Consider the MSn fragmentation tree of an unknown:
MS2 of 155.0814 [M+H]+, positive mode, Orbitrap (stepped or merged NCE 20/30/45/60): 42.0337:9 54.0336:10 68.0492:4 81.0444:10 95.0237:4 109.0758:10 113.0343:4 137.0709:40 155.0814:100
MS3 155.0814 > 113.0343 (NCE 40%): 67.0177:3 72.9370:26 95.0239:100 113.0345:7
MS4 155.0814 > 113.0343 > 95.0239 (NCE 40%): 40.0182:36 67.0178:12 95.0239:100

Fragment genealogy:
C7H11N2O2+ -(C3H6)-> C4H5N2O2+ -(H2O)-> C4H3N2O+
Suggest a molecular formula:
C7H10N2O2
Any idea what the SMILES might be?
CCc1cc(C(=O)O)nn1C
